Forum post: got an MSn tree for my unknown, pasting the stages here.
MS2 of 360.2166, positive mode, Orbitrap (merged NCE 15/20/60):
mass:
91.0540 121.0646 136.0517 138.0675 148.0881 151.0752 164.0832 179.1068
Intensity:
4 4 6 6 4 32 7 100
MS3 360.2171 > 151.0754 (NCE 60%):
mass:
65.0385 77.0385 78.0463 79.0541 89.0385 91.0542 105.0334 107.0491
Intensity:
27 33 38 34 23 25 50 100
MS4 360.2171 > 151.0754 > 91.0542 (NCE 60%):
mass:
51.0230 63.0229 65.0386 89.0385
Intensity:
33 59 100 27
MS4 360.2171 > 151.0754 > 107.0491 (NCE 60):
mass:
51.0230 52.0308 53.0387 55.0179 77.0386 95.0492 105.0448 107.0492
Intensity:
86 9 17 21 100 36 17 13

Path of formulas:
C21H30NO4+ -(C12H19NO2)-> C9H11O2+ -(C2H4O2)-> C7H7+
C21H30NO4+ -(C12H19NO2)-> C9H11O2+ -(C2H4O)-> C7H7O+
{"adduct": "[M+NH4]+", "formula": "C21H26O4", "class": "Benzene and substituted derivatives / Methoxybenzenes", "smiles": "COc1cc(CC=C)ccc1OC(C)Cc1ccc(OC)c(OC)c1"}
